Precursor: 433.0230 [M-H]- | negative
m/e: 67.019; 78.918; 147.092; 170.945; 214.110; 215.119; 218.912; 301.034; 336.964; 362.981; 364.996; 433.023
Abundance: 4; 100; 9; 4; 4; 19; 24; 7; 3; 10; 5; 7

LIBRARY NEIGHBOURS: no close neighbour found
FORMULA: C19H19BrN2O3S
GROUPS: amide; aniline nitrogen; sulfonamide; benzene ring; aryl bromide
SMILES: O=C(C1CC1)N1CCCc2ccc(NS(=O)(=O)c3ccc(Br)cc3)cc21
INSTRUMENT: Orbitrap ID-X
COLLISION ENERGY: NCE 60
